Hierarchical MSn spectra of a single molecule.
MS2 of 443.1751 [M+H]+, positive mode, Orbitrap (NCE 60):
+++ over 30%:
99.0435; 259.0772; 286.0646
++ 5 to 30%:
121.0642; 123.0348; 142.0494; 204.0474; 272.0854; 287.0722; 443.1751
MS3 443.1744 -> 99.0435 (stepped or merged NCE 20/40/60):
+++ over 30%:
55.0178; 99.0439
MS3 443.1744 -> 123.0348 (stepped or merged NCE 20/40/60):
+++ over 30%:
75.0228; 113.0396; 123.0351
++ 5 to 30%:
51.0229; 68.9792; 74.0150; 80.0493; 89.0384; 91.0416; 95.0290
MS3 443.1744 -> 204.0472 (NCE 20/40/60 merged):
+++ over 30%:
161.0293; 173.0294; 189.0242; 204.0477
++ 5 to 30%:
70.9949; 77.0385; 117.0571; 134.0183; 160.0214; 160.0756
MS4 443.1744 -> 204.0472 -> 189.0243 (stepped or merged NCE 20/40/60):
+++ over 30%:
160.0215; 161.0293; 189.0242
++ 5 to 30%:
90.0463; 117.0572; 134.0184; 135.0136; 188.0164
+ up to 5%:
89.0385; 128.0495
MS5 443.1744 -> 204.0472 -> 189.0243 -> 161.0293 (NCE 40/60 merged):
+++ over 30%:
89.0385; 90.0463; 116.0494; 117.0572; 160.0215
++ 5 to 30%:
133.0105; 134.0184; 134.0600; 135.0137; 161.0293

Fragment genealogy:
C22H27N4O4S+ -(C17H20N4O2S)-> C5H7O2+
{"formula": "C22H26N4O4S", "smiles": "COc1ccc(-n2c(N(C)C)nc3cc(C(=O)N4CCC5(CC4)OCCO5)sc32)cc1"}
